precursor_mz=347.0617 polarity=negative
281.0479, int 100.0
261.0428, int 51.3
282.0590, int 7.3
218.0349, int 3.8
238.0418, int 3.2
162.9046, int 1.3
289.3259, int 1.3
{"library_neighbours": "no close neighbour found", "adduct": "[M+HCOO]-", "neutral_mass": "302.0634", "candidate_formulas": "C10H16F2O6S (-0.2 ppm), C13H13ClF2N2O2 (+0.4 ppm), C12H14O9 (-0.9 ppm), C17H10N4S (+2.9 ppm); 56 CHNOPSFCl formulas within 10 ppm", "formula": "C13H13ClF2N2O2", "smiles": "Cc1ccc(C(=O)N2CC(F)CC2C(N)=O)c(F)c1Cl", "instrument": "Bruker timsTOF Pro 2", "collision_energy": "20 eV", "ccs": "169.7"}
